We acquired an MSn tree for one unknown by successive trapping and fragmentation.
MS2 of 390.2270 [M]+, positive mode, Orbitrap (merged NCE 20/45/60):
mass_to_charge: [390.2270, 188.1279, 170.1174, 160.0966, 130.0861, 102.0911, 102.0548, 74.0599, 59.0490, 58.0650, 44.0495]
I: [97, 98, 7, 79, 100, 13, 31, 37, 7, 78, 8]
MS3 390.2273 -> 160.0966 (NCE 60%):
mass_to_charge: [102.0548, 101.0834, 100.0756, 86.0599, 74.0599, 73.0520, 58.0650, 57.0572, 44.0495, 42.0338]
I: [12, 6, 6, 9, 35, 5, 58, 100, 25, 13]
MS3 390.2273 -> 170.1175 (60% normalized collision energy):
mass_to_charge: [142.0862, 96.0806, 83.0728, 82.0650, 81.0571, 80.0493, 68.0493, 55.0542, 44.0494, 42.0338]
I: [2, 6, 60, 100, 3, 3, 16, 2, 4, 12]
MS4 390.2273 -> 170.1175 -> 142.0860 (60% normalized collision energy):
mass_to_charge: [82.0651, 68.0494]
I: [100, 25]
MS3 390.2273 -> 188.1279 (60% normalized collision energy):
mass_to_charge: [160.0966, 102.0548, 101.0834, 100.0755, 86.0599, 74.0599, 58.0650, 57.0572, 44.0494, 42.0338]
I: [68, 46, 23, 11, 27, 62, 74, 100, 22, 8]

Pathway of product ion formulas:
C22H32NO5+ -(C15H18O2)-> C7H14NO3+
C22H32NO5+ -(C13H16O3)-> C9H16NO2+ -(C2H4)-> C7H12NO2+
C22H32NO5+ -(C13H14O2)-> C9H18NO3+
formula	C22H32NO5+
smiles	[N+]1(C)(CC(=O)OCC)CCC(OC(=O)C(O)(c2ccccc2)C2CCCC2)C1
name	Sofpironium
